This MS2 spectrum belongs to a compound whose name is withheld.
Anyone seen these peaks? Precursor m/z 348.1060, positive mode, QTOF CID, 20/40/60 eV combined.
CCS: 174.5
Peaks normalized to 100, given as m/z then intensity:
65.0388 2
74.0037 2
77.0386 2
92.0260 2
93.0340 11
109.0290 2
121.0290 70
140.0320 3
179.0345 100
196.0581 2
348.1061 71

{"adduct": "[M+H]+", "precursor_ion": "C15H17F3NO5+", "formula": "C15H16F3NO5", "rdbe": "7", "groups": "carboxylic acid, amide, benzene ring, morpholine, trifluoromethyl", "smiles": "CC1CN(C(=O)c2ccc(OCC(=O)O)cc2)CC(C(F)(F)F)O1"}
